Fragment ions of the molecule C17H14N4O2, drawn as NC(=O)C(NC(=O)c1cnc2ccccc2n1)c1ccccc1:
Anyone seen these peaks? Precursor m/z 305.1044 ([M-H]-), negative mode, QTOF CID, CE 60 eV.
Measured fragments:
# Dominant, > 30 %
102.035 [C7H4N-]
# Intermediate, 5–30 %
127.030 [C8H3N2-] 129.045 [C8H5N2-]
# Minor, ≤ 5 %
117.044
CCS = 176.6
